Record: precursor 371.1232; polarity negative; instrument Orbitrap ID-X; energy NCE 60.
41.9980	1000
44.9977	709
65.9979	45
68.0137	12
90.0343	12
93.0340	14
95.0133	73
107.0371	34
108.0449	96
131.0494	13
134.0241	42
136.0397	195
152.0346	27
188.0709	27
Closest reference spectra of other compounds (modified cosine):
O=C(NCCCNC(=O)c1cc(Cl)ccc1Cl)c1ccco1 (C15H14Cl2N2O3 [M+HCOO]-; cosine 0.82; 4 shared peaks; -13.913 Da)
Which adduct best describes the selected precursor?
[M+HCOO]-
Best-fit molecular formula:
C18H18N2O4
For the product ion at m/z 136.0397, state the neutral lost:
C12H13NO4
Which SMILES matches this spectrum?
O=C(NCC1(O)CCc2ccccc21)Nc1ccc2c(c1)OCO2
